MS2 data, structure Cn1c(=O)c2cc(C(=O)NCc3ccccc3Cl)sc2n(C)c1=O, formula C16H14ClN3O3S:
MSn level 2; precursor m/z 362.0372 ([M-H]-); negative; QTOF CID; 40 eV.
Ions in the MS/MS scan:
78.0349 (7), 80.9803 (5), 122.9782 (2), 138.0023 (8), 180.0002 (12), 195.0234 (100)
Collision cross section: 186.5
